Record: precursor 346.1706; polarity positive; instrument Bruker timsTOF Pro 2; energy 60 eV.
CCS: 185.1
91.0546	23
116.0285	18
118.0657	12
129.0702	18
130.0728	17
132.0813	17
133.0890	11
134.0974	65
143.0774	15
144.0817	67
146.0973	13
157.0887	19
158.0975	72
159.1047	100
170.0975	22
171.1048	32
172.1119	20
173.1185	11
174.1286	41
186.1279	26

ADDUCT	[M+H]+
FORMULA	C17H23N5OS
NAME	2-{2-[3-(dimethylamino)phenyl]pyrrolidin-1-yl}-N-(5-methyl-1,3,4-thiadiazol-2-yl)acetamide
SMILES	Cc1nnc(NC(=O)CN2CCCC2c2cccc(N(C)C)c2)s1
